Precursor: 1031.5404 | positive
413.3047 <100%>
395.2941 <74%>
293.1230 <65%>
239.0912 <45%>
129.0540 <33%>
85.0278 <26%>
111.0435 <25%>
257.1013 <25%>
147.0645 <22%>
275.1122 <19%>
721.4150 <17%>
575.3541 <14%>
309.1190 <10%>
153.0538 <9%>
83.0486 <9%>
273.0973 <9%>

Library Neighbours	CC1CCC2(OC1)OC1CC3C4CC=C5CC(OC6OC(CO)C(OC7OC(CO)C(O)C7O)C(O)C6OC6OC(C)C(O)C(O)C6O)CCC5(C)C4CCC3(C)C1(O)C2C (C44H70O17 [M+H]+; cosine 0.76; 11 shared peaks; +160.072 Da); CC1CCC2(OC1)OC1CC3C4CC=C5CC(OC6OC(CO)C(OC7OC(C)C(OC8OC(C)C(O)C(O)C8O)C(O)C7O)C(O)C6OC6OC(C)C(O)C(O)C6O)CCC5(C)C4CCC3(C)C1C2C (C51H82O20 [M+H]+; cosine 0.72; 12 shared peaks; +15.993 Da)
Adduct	[M+H-H2O]+
Neutral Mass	1048.5454
Formula	C51H84O22
Fragments	293.1230 C12H21O8+, 147.0645 C6H11O4+, 129.0540 C6H9O3+, 111.0435 C6H7O2+, 85.0278 C4H5O2+
Class	Lipids and lipid-like molecules / Steroids and steroid derivatives
Np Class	Terpenoids / Steroids
Groups	alcohol, methoxy, glycoside, steroid-type tetracycle
Smiles	COC1(CCC(C)COC2OC(CO)C(O)C(O)C2O)OC2CC3C4CC=C5CC(OC6OC(CO)C(OC7OC(CO)C(O)C7O)C(OC7OC(C)C(O)C(O)C7O)C6O)CCC5(C)C4CCC3(C)C2C1C
Reported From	Paris polyphylla
Instrument	Orbitrap ID-X
Collision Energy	NCE 20%
